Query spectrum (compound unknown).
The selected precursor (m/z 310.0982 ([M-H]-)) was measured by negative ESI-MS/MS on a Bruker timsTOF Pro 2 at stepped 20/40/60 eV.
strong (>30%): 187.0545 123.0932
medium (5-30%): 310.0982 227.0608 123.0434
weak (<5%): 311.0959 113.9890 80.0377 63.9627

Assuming [M-H]-, what neutral mass results? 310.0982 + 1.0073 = 311.1055 Da.
42 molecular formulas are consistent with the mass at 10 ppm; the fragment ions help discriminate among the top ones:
C12H17N5O3S +0.9 ppm, 99%
C9H18FN5O4S -2.8 ppm, 99%
C9H15F2N5O5 +4.3 ppm, 98%
C10H22N3O4PS -4.5 ppm, 99%
Fragment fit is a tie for C12H17N5O3S and C9H18FN5O4S. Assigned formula C12H17N5O3S (+0.9 ppm, RDBE 7).
Consistent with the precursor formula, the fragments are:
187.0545 C7H11N2O2S-, loss of C5H5N3O
123.0932 C7H11N2-, loss of C5H5N3O3S
Observed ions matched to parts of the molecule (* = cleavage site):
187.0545 *S(=O)(=O)c1cn(CC(C)C)cn1
123.0932 *c1cn(CC(C)C)cn1
Record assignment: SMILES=CC(C)Cn1cnc(S(=O)(=O)Nc2noc(C3CC3)n2)c1; formula=C12H17N5O3S
